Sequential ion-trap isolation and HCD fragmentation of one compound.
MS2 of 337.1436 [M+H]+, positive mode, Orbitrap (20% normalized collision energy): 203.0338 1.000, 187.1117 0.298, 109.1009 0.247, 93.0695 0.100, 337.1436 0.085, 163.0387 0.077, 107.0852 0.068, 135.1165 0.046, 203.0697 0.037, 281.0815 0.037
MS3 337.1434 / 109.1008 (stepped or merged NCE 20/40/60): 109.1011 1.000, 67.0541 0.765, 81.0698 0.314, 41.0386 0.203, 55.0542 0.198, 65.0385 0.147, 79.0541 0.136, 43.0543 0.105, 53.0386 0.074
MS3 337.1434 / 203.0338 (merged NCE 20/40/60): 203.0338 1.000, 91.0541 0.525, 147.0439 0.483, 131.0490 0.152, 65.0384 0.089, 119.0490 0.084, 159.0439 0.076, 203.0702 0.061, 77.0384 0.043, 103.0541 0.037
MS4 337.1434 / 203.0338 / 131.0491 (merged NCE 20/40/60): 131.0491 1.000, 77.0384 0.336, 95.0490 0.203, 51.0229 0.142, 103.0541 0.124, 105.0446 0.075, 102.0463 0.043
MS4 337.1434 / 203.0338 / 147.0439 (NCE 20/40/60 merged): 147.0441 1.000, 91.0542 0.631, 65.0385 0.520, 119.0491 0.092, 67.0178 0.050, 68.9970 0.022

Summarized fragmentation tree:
C21H21O4+, minus C13H8O4 gives C8H13+
C21H21O4+, minus C10H14 gives C11H7O4+, minus C2O2 gives C9H7O2+
Identify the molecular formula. C21H20O4. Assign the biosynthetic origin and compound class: Shikimates and Phenylpropanoids; Coumarins; Furocoumarins. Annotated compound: Anhydronotoptol. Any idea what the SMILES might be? C=C(C)C=CCC(C)=CCOc1c2ccoc2cc2oc(=O)ccc12.
